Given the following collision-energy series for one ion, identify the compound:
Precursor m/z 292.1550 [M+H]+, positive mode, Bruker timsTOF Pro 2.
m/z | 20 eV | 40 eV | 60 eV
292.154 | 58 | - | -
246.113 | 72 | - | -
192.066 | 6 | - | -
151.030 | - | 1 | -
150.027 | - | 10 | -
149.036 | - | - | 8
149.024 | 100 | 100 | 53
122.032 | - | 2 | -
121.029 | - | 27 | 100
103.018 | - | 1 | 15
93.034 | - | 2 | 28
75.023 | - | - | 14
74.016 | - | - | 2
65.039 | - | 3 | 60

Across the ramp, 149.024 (C8H5O3+) is the base peak at the low end and 121.029 (C7H5O2+) at the high end.
{"fragments": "246.113 C14H16NO3+; 149.024 C8H5O3+; 121.029 C7H5O2+; 103.018 C7H3O+; 93.034 C6H5O+; 75.023 C6H3+; 65.039 C5H5+", "formula": "C16H21NO4", "smiles": "CCOCC1CCCN(C(=O)c2ccc(C(=O)O)cc2)C1"}
